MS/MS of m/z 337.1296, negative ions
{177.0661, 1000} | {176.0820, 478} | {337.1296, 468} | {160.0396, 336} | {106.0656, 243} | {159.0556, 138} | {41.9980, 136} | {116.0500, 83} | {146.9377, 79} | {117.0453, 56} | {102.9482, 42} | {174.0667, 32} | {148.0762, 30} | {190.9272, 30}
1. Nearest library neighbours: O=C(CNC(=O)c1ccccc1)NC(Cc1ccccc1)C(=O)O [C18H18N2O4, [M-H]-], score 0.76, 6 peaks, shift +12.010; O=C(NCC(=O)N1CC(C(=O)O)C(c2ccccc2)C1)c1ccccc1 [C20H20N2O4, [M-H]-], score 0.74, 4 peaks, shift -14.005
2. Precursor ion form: [M-H]-
3. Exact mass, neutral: 338.1379
4. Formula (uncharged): C18H18N4O3
5. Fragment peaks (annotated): 177.0661 C9H9N2O2-, 176.0820 C9H10N3O-, 160.0396 C9H6NO2-, 159.0556 C9H7N2O-, 106.0656 C7H8N-
6. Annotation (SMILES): CC(=O)Nc1ccc(C=NNC(=O)CNC(=O)c2ccccc2)cc1
7. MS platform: Orbitrap ID-X
8. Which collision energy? NCE 20/30/60 merged
